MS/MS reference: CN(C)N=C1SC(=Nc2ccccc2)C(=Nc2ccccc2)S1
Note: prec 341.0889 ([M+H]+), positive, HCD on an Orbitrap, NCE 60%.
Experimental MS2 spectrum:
mz,intensity
104.049,100
95.049,50
105.044,17
136.021,14
77.038,11
53.038,5
109.010,2
44.049,2
